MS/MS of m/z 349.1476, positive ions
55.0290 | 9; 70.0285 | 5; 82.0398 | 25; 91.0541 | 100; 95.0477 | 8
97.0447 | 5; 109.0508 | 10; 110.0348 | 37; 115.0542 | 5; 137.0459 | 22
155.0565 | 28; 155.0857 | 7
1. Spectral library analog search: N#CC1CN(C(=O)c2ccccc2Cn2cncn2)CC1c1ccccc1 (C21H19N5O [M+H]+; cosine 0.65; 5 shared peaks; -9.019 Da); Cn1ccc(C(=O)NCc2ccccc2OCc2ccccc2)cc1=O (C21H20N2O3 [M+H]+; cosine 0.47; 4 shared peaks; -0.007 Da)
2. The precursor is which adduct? [M+H]+
3. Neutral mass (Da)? 348.1398
4. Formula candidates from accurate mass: C8H20F3N8O2P (+1.2 ppm), C17H18F2N4O2 (+1.6 ppm), C14H19F3N4O3 (-1.7 ppm), C17H26F2OS2 (+2.9 ppm); 34 CHNOPSFCl formulas within 5 ppm
5. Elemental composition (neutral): C17H18F2N4O2
6. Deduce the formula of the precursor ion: C17H19F2N4O2+
7. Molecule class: Pyrimidines and pyrimidine derivatives
8. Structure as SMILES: O=C(NO)c1cnc(NC2(c3ccccc3)CCC(F)(F)CC2)nc1
9. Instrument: Orbitrap ID-X
10. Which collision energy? 60% (normalized)
